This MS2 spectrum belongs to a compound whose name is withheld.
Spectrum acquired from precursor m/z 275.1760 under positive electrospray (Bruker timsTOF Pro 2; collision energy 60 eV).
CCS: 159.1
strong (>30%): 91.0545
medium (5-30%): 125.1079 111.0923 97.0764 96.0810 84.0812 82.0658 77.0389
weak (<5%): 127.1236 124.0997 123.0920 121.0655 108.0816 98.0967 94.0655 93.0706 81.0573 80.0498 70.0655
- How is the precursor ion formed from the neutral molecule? [M+H]+
- Exact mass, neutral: 274.1681
- Proposed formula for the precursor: C16H23N2O2+
- From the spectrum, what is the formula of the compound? C16H22N2O2
- Proposed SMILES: Cc1cccc(OCC(=O)N2CCN3CCCC3C2)c1
